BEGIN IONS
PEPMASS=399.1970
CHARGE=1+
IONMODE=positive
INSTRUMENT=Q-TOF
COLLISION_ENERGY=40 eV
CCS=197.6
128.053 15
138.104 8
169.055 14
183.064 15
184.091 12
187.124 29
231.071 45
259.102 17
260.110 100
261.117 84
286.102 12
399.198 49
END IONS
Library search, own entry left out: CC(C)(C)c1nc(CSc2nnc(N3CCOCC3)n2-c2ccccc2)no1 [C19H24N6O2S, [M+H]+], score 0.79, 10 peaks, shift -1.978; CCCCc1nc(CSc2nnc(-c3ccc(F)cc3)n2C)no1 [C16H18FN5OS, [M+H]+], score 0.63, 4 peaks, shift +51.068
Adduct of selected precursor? [M+H]+
Molecule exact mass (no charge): 398.1889
Molecular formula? C20H26N6OS
Precursor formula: C20H27N6OS+
What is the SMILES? CC(C)Cc1nc(CSc2nnc(N3CCCCC3)n2-c2ccccc2)no1
